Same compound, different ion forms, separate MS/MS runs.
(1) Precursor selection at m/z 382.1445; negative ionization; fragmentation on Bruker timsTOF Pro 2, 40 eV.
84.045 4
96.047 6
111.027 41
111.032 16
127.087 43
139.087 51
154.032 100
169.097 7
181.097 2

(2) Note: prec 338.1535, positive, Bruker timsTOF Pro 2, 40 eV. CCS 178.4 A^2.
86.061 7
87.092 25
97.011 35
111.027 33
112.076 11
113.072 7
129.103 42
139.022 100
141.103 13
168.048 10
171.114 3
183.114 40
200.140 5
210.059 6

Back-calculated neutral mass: 337.1463 from 382.1445 as [M+HCOO]-, 337.1462 from 338.1535 as [M+H]+.
1. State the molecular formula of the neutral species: C16H23N3O3S
2. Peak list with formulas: from the [M+H]+ precursor, 183.114 C9H15N2O2+, 139.022 C7H7OS+, 129.103 C6H13N2O+, 111.027 C6H7S+, 97.011 C5H5S+
3. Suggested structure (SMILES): CC(=O)N1CCN(C(=O)CCNC(=O)CCc2ccsc2)CC1
